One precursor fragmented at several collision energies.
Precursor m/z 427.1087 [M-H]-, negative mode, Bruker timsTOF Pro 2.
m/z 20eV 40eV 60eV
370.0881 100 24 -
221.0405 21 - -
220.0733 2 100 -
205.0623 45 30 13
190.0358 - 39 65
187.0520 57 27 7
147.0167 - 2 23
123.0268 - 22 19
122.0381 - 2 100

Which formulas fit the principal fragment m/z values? 370.0881 C18H16N3O4S-, 205.0623 C10H9N2O3-, 187.0520 C10H7N2O2-, 123.0268 C7H7S-. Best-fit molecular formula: C20H20N4O5S. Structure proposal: COc1cc(OC)cc(-c2nnc(SC(C(=O)NC(=O)NC)c3ccccc3)o2)c1.
